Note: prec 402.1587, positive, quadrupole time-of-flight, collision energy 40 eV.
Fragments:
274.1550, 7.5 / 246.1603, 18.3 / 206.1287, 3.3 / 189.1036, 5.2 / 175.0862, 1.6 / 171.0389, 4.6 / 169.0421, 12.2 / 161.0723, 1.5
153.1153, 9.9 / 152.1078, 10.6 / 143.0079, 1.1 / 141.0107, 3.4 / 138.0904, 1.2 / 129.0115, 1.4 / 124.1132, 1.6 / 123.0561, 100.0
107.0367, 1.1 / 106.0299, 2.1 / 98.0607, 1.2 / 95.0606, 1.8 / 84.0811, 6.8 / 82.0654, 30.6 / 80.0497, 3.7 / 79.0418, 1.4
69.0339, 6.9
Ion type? [M+H]+. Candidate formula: C21H24ClN3O3. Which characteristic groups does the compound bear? amide, benzene ring, pyridine, piperidine, aryl chloride. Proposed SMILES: CC(C)(Oc1ccc(Cl)cc1)C(=O)N1CCC(NC(=O)c2ccncc2)CC1.
